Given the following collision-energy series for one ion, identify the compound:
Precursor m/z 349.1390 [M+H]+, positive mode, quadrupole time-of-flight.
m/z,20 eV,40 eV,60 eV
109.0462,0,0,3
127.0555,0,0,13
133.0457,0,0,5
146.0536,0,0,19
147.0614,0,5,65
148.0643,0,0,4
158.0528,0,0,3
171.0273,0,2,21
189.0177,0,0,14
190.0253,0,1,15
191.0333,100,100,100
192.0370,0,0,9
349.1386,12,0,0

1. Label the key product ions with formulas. 191.0333 C11H8FS+; 190.0253 C11H7FS+; 189.0177 C11H6FS+
2. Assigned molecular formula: C18H21FN2O2S
3. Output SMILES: C1CCC(O)CN1CC(=O)NC(c1ccc(F)cc1)c1cccs1
